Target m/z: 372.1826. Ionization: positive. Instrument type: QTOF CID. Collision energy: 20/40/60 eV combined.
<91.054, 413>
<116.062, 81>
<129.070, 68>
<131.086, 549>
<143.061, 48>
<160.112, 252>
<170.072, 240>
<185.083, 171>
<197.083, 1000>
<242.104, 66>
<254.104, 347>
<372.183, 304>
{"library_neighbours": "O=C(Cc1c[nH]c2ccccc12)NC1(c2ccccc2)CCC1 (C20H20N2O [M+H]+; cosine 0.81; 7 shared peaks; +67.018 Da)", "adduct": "[M+H]+", "formula": "C22H21N5O", "diagnostic_ions": "91.054 = benzyl/tropylium", "rdbe": "15", "smiles": "c1(C#N)cnn(-c2ccccc2)c1NC(=O)CN1CCC1Cc1ccccc1"}
